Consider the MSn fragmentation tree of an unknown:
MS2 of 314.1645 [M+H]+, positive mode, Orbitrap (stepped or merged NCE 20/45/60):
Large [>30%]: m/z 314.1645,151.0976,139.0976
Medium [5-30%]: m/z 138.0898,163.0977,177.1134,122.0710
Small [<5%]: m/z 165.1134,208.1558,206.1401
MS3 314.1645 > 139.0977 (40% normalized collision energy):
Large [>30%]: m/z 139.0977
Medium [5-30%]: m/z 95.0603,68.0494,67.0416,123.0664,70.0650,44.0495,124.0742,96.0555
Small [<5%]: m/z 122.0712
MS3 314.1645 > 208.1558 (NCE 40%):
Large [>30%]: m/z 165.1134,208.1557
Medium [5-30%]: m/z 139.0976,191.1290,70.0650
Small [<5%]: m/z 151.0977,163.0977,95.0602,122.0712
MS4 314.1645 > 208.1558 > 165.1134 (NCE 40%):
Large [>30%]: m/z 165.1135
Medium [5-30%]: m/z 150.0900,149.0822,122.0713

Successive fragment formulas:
C13H24N5O2S+ -(C7H13NO2S)-> C6H11N4+
C13H24N5O2S+ -(C3H6O2S)-> C10H18N5+ -(C2H5N)-> C8H13N4+
formula: C13H23N5O2S
smiles: CCCS(=O)(=O)N1CCN(c2cc(N(C)C)cnn2)CC1
